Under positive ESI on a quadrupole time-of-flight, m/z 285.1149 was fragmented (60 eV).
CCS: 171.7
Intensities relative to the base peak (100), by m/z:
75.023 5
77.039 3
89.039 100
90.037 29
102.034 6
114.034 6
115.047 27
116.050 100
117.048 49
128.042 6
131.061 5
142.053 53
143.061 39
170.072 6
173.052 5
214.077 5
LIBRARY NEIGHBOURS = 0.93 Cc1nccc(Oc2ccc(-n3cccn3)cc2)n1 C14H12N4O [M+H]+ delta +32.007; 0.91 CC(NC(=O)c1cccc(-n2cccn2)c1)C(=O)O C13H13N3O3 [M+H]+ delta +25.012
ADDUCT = [M+H]+
NEUTRAL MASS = 284.1073
FORMULA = C15H13FN4O
DIAGNOSTIC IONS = 77.039 = phenyl
NAME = 4-ethyl-5-fluoro-6-[4-(1H-pyrazol-1-yl)phenoxy]pyrimidine
SMILES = CCc1ncnc(Oc2ccc(-n3cccn3)cc2)c1F
